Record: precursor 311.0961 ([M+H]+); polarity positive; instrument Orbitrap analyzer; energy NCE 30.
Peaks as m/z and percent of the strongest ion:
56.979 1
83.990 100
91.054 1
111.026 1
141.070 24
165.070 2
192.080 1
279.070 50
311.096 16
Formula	C16H14N4OS
Smiles	COCc1nnc2sc(Cc3cccc4ccccc34)nn12
